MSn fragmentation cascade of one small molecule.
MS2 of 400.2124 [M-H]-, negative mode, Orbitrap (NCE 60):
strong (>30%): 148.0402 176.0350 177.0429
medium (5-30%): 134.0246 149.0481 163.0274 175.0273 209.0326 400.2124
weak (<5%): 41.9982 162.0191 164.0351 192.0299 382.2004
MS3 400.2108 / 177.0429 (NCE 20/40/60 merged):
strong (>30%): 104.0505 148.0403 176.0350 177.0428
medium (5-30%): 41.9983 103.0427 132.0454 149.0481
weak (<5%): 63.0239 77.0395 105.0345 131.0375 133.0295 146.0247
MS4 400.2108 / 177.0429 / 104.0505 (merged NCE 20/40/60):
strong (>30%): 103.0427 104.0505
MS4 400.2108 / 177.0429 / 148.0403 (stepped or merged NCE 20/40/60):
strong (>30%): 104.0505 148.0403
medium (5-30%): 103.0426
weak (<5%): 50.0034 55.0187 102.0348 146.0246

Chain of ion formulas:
C23H30NO5-, minus C14H23O2 gives C9H7NO3-, minus C2HO3 gives C7H6N-
C23H30NO5-, minus C14H23O2 gives C9H7NO3-, minus CHO gives C8H6NO2-
Formula: C23H31NO5
Chemical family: Organoheterocyclic compounds > Isoindoles and derivatives > Isoindolines
Name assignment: Chartarlactam J
Tentative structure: CC1CCC2C(C)(C)C(O)C(O)CC2(C)C12Cc1c(O)cc3c(c1O2)CNC3=O
